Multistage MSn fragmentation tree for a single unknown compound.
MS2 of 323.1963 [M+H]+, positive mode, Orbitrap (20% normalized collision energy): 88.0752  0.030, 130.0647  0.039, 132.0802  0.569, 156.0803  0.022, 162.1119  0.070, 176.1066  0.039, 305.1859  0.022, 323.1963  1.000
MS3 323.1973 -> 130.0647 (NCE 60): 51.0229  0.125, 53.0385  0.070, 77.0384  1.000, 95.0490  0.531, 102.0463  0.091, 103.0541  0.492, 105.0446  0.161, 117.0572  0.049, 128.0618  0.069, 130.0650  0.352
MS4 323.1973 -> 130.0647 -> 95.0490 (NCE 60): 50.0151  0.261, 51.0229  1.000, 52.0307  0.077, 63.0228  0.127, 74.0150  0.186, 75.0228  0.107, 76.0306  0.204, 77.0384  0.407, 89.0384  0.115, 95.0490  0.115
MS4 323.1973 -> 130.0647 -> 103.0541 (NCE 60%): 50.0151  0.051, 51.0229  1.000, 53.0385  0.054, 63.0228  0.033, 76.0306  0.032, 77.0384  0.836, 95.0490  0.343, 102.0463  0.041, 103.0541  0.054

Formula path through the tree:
C17H27N2O4+ -(C8H19NO4)-> C9H8N+ -(CHN)-> C8H7+
Formula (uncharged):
C17H26N2O4
What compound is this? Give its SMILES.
COCC(O)CN(CCO)CC(O)Cn1ccc2ccccc21
Compound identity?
1-[(2-HYDROXY-3-METHOXYPROPYL)(2-HYDROXYETHYL)AMINO]-3-(1H-INDOL-1-YL)PROPAN-2-OL
